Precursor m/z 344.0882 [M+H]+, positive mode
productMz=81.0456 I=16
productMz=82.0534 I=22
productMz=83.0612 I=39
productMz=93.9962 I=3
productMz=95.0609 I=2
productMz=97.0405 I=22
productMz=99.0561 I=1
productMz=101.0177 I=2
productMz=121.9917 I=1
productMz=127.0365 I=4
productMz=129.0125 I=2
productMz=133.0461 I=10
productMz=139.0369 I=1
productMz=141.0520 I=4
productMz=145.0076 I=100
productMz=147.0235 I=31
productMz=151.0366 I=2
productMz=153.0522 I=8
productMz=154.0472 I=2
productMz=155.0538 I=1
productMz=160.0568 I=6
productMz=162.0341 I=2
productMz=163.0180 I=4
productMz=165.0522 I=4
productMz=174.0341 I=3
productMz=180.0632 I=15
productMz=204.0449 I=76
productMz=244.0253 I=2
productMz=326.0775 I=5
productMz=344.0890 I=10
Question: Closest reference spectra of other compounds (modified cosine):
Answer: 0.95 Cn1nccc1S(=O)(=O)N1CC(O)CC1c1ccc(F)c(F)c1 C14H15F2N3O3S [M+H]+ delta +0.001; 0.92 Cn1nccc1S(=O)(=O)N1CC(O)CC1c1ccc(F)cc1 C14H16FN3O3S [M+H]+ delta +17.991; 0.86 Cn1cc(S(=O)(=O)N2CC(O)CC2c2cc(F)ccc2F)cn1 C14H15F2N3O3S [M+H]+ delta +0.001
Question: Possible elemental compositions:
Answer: C14H15F2N3O3S (+2.1 ppm), C12H17F4N3S2 (+2.7 ppm), C11H14ClF4N5O (-4.0 ppm), C9H13F4N7OS (-8.5 ppm); 92 CHNOPSFCl formulas within 10 ppm
Question: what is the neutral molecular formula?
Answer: C14H15F2N3O3S
Question: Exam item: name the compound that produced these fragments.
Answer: 5-(2,5-difluorophenyl)-1-[(1-methyl-1H-pyrazol-5-yl)sulfonyl]pyrrolidin-3-ol
Question: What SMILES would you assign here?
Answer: Cn1nccc1S(=O)(=O)N1CC(O)CC1c1cc(F)ccc1F
Question: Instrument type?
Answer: Bruker timsTOF Pro 2
Question: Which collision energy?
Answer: 40 eV
Question: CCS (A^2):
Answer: 167.9
